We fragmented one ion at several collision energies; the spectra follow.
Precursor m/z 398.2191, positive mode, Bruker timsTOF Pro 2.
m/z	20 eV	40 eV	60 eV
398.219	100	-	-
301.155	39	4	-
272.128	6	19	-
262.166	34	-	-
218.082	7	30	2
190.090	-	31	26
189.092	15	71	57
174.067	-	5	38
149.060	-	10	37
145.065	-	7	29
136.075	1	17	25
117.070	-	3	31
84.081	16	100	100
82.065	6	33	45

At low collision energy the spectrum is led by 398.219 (C21H28N5O3+); at high energy, 84.081 (C5H10N+) takes over.
adduct: [M+H]+
formula: C21H27N5O3
smiles: c1ccc2c(c1C1CCCN1C(=O)c1nnn(C3CCNCC3)c1C)OCCO2
